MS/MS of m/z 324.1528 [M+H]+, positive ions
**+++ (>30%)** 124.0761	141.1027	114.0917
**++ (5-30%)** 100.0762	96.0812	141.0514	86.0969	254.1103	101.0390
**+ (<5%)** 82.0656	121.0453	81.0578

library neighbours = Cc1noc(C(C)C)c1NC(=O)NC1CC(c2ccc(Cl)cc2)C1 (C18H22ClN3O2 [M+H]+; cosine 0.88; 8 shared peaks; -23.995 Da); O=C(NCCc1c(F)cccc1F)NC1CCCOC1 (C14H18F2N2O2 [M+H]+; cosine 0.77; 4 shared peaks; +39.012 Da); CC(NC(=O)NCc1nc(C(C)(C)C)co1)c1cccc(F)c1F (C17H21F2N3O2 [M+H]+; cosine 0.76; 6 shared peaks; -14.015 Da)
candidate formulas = C16H19F2N3O2 (+3.1 ppm), C12H26N3O3PS (+7.0 ppm), C11H19F6N3O (+7.1 ppm); 34 CHNOPSFCl formulas within 10 ppm
formula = C16H19F2N3O2
fragments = 254.1103 C12H14F2N3O+; 141.1027 C7H13N2O+; 141.0514 C8H7F2+; 124.0761 C7H10NO+; 121.0453 C8H6F+; 101.0390 C8H5+; 96.0812 C6H10N+; 82.0656 C5H8N+
smiles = Cc1noc(C(C)C)c1NC(=O)NCCc1cc(F)cc(F)c1
instrument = Bruker timsTOF Pro 2
collision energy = stepped 20/40/60 eV
ccs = 175.4
